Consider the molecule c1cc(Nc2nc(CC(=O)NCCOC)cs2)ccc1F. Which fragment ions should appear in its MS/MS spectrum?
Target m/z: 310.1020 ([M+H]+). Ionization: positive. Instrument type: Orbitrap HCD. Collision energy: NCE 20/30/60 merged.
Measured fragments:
{44.0495, 12} C2H6N+,
{59.0490, 21} C3H7O+,
{70.9949, 4},
{76.0755, 15} C3H10NO+,
{122.0401, 2},
{142.0320, 3},
{148.0557, 3},
{163.0667, 11},
{167.0076, 8},
{168.0154, 3},
{174.0590, 6},
{180.0280, 4},
{207.0388, 100} C10H8FN2S+,
{209.0543, 12} C10H10FN2S+,
{234.0497, 3} C11H9FN3S+,
{235.0335, 32} C11H8FN2OS+,
{278.0757, 23} C13H13FN3OS+,
{292.0915, 15} C14H15FN3OS+,
{310.1018, 95} C14H17FN3O2S+
